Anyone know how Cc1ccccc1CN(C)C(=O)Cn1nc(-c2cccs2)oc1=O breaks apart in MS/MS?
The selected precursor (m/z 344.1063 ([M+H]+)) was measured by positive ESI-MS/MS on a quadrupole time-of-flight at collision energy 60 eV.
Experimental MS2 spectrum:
77.039 (I=19), 79.055 (I=17), 103.055 (I=17), 105.070 (I=100)
CCS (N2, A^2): 180.2
